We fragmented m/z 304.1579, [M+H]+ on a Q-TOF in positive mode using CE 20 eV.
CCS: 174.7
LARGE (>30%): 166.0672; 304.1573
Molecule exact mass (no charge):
303.1495
Suggest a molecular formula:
C15H18FN5O
For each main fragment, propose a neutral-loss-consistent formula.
166.0672 C9H9FNO+
Interpret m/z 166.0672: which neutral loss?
C6H10N4
Tentative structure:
CN(C)c1ccc(C(=O)Nc2nnc(C3CC3)n2C)cc1F
